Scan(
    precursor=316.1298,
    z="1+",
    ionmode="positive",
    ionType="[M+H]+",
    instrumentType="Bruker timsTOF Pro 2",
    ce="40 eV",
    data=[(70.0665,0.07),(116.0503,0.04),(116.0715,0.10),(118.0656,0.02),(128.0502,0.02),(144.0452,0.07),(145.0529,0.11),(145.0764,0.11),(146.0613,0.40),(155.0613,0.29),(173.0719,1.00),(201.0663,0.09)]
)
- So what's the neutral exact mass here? 315.1219
- Which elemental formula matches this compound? C16H17N3O4
- Which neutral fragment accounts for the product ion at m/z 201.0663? C5H9NO2
- Diagnostic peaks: 70.0665 = pyrrolinium (proline/pyrrolidine immonium)
- From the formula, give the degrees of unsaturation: 10
- Output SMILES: Cn1nc(CC(=O)N2CCCC2C(=O)O)c2ccccc2c1=O
